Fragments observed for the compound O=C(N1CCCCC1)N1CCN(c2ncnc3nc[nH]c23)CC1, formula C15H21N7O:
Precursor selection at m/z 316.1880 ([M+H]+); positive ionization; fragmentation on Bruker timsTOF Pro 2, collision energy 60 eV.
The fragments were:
162.0781:57 147.0663:21 135.0672:100 120.0437:29 119.0352:76 112.0757:57 109.0526:32 93.0578:999 92.0497:149 84.0801:37 69.0705:97 67.0422:51
